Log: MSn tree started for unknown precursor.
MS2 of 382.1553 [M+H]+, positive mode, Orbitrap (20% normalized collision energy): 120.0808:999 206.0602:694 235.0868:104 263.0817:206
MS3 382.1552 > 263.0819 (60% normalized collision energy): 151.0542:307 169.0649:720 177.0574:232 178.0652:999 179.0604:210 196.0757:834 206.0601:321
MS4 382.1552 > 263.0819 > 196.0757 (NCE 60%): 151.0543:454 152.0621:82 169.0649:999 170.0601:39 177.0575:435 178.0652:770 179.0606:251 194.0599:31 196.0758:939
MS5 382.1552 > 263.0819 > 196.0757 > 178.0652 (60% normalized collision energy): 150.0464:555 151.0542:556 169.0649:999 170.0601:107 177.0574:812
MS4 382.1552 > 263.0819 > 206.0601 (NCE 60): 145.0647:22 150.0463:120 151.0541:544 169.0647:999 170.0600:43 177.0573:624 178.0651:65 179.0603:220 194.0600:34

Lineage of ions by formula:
C24H20N3O2+ -(C8H9N)-> C16H11N2O2+ -(C3HNO)-> C13H10NO+ -(H2O)-> C13H8N+
C24H20N3O2+ -(C8H9N)-> C16H11N2O2+ -(C2H3NO)-> C14H8NO+
formula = C24H19N3O2
smiles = c1ccc(-c2ccccc2C#N)c(C(=O)NCC(=O)N2CCc3ccccc32)c1
